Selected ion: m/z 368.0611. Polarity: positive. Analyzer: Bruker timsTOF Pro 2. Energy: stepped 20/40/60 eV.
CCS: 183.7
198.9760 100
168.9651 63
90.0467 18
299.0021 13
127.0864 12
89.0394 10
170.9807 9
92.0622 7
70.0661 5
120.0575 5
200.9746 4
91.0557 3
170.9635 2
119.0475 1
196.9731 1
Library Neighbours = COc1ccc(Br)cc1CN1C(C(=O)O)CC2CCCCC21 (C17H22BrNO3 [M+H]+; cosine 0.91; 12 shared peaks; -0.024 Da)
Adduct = [M+H]+
Formula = C15H18BrN3O3
Smiles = COc1ccc(Br)cc1CNC(=O)N1CC(=O)N(C2CC2)C1
